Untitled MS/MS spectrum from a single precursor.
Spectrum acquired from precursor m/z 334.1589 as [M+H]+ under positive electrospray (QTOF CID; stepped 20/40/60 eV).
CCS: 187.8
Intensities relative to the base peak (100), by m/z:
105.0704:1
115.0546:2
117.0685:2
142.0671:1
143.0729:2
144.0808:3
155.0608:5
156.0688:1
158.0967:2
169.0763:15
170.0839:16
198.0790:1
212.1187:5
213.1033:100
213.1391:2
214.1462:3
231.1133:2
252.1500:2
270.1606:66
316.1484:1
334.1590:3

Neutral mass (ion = [M+H]+): 334.1589 - 1.0073 = 333.1516 Da.
Mass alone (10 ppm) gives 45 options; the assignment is C17H23N3O2S, error +1.6 ppm, RDBE 8.
Key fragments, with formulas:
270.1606 C16H20N3O+, loss of CH4OS
213.1033 C13H13N2O+, loss of C4H11NOS
212.1187 C13H14N3+, loss of C4H10O2S
170.0839 C11H10N2+, loss of C6H14NO2S
169.0763 C11H9N2+, loss of C6H15NO2S
Explained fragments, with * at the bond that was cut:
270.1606 *C(C)CNC(=O)c1cc(C)n(-c2cc(C)cc(C)c2)n1
213.1033 *C(=O)c1cc(C)n(-c2cc(C)cc(C)c2)n1
The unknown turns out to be 1-(3,5-dimethylphenyl)-N-(2-methanesulfinylpropyl)-5-methyl-1H-pyrazole-3-carboxamide; its formula is C17H23N3O2S and its SMILES is Cc1cc(C)cc(-n2nc(C(=O)NCC(C)S(C)=O)cc2C)c1.
